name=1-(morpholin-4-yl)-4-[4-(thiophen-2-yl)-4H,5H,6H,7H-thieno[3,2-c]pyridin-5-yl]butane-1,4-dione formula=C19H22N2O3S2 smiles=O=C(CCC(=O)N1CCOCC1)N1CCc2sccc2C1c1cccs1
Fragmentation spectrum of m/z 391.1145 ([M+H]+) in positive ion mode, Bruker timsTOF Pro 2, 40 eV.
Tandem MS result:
ions = {97.0105: (7, "C5H5S+"), 114.0550: (4, "C5H8NO2+"), 121.0112: (9, "C7H5S+"), 142.0867: (16, "C7H12NO2+"), 147.0269: 3, 170.0818: (100, "C8H12NO3+"), 171.0268: 71, 173.0304: 8, 189.9909: (4, "C10H6S2+"), 192.0486: (4, "C10H10NOS+"), 205.0147: (51, "C11H9S2+"), 207.0106: 6, 220.0432: (8, "C11H10NO2S+"), 304.0469: (5, "C15H14NO2S2+")}
Ion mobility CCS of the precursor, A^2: 194.0
